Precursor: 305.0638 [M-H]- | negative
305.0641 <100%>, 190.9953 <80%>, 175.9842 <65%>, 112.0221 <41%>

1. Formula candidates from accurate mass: C11H18N2O4S2 (+0.9 ppm), C10H16FN4O2PS (-1.6 ppm), C17H13F3S (+6.8 ppm); 71 CHNOPSFCl formulas within 10 ppm
2. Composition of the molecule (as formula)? C11H18N2O4S2
3. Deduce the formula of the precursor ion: C11H17N2O4S2-
4. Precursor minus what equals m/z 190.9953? C6H10O2
5. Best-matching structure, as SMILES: O=S(=O)(NC(CC(C)C)C(=O)O)c1cnc(CC)s1
6. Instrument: Bruker timsTOF Pro 2
7. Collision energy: 20 eV
8. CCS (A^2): 166.8
